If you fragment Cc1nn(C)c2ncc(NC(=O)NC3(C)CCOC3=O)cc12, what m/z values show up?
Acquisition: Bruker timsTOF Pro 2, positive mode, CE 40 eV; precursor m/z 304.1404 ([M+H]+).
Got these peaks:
148.0509; 4% | 189.0776; 100% (C9H9N4O+) | 203.1295; 6% | 231.1245; 13% (C12H15N4O+) | 258.0989; 8% (C12H12N5O2+) | 259.1062; 9%
304.1408; 7% (C14H18N5O3+)
CCS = 173.1
